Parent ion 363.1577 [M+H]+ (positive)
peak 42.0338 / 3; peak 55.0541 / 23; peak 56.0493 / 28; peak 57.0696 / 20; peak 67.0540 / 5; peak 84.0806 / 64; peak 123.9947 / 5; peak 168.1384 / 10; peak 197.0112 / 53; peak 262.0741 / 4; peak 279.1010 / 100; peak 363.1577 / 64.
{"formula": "C18H23ClN4O2", "fragments": "279.1010 C13H16ClN4O+, 84.0806 C5H10N+, 57.0696 C4H9+, 56.0493 C3H6N+, 55.0541 C4H7+", "groups": "amide, pyridine, piperidine, pyrazole, aryl chloride", "smiles": "CC(C)CC(=O)N1CCC(NC(=O)c2cc3cc(Cl)ccn3n2)CC1", "instrument": "Orbitrap ID-X, MSn scans merged into one pseudo-MS2", "collision_energy": "merged NCE 15/20/40/60"}
